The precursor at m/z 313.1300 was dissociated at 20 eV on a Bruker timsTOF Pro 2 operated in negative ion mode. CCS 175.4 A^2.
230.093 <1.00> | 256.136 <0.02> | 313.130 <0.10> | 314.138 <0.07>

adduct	[M-H]-
formula	C16H18N4O3
smiles	O=C(CN1CCOCC1=O)NCc1ccccc1-n1ccnc1
